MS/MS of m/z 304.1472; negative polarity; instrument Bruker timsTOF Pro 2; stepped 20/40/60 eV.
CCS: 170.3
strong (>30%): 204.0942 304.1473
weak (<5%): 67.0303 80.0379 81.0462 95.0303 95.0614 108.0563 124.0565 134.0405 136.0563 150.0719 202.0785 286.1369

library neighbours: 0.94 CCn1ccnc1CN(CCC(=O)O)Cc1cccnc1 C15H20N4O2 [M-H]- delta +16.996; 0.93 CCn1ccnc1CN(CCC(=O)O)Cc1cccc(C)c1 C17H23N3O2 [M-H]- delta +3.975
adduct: [M-H]-
formula: C16H20FN3O2
precursor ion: C16H19FN3O2-
fragments: 204.0942 C11H11FN3-; 81.0462 C4H5N2-
smiles: CCn1ccnc1CN(CCC(=O)O)Cc1ccc(F)cc1
